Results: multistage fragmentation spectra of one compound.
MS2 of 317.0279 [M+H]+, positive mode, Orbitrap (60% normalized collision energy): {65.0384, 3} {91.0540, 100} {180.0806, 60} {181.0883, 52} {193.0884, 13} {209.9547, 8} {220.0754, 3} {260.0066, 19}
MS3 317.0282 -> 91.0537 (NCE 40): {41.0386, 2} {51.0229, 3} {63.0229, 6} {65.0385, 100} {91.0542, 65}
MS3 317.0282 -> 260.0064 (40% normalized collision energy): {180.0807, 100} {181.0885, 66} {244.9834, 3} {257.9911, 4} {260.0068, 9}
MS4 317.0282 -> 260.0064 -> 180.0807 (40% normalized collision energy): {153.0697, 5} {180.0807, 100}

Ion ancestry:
C15H14BrN2O+ -(C8H7BrN2O)-> C7H7+
C15H14BrN2O+ -(C2H3NO)-> C13H11BrN+ -(BrH)-> C13H10N+
Q: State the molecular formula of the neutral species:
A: C15H13BrN2O
Q: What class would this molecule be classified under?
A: Organic acids and derivatives > Carboxylic acids and derivatives > Amino acids, peptides, and analogues
Q: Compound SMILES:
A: O=C1CNC(c2ccccc2)c2cc(Br)ccc2N1
